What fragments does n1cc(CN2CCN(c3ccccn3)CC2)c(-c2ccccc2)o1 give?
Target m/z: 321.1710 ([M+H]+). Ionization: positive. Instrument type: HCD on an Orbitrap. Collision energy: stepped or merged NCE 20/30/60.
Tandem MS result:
strong (>30%): 105.033 158.060 [C10H8NO+] 164.118 [C9H14N3+] 321.172 [C19H21N4O+]
medium (5-30%): 80.013 [C4H2NO+] 95.049 121.076 [C7H9N2+] 162.103 [C9H12N3+]
